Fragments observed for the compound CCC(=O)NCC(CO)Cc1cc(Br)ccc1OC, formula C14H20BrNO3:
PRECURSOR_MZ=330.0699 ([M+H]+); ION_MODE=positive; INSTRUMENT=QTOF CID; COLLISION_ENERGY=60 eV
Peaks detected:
**INTENSE [over 30%]** 89.039; 90.047; 115.055; 145.065; 168.965
**MODERATE [5 to 30%]** 77.039; 91.054; 92.063; 103.055; 117.071; 119.050; 127.055; 128.062; 129.071; 144.057; 159.082; 160.088; 198.975
CCS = 166.3
